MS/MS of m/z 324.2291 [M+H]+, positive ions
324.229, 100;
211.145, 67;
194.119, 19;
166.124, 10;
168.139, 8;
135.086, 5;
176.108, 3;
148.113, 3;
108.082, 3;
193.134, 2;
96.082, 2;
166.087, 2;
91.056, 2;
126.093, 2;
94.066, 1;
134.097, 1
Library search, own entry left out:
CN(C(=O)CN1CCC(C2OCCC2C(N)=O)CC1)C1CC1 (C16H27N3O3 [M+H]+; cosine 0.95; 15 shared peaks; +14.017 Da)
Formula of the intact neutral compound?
C17H29N3O3
PRECURSOR_FORMULA:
C17H30N3O3+
What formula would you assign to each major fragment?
211.145 C11H19N2O2+, 194.119 C11H16NO2+, 176.108 C11H14NO+, 168.139 C10H18NO+, 166.124 C10H16NO+
Annotation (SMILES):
NC(=O)C1CCOC1C1CCN(CC(=O)N2CCCCC2)CC1
Which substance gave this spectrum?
(2R,3S)-2-{1-[2-oxo-2-(piperidin-1-yl)ethyl]piperidin-4-yl}oxolane-3-carboxamide
Instrument:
Bruker timsTOF Pro 2
Collision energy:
stepped 20/40/60 eV
Collision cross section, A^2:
184.1
